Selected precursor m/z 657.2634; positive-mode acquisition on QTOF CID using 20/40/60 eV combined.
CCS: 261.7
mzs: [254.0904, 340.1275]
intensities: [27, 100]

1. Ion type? [2M+Na]+
2. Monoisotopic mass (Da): 317.1376
3. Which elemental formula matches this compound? C16H19N3O4
4. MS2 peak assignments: 340.1275 C16H19N3NaO4+; 254.0904 C12H13N3NaO2+
5. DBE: 9
6. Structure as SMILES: n1(C(C)(C)C(=O)O)cc(NC(=O)c2ccc(OCC)cc2)cn1
